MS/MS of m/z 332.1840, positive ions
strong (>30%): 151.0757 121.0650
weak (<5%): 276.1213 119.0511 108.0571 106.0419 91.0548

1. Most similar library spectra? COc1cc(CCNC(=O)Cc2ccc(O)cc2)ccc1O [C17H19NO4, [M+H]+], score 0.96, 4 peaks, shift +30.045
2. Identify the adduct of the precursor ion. [M+Na]+
3. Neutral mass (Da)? 309.1940
4. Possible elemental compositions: C10H27N7O2S (+0.3 ppm), C17H27NO4 (+2.5 ppm), C15H24FN5O (-5.5 ppm), C11H28N5O3P (+5.8 ppm), C17H28ClN3 (-7.8 ppm); 14 CHNOPSFCl formulas within 10 ppm
5. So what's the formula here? C17H27NO4
6. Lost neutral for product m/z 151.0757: C8H16NNaO2
7. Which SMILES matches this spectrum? CCOCC(=O)N(Cc1ccc(OC)cc1OC)C(C)(C)C
8. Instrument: Bruker timsTOF Pro 2
9. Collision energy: 40 eV
10. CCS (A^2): 190.5
